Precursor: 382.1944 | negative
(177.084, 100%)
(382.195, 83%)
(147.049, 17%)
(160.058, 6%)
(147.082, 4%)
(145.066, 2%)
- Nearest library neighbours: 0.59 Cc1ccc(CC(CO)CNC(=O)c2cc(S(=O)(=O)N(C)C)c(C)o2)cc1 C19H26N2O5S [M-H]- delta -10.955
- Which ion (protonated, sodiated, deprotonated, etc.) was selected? [M-H]-
- Which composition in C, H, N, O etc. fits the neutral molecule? C22H26FN3O2
- Product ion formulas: 177.084 C10H10FN2-, 160.058 C10H7FN-, 147.082 C10H11O-, 147.049 C9H6FN-
- What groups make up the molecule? alcohol; urea; benzene ring; indole; aryl fluoride
- SMILES: C(=O)(NCCc1c[nH]c2ccc(F)cc12)NCC(C)(CO)Cc1ccccc1
- Instrument: Bruker timsTOF Pro 2
- CE: stepped 20/40/60 eV
- Collision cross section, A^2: 189.1
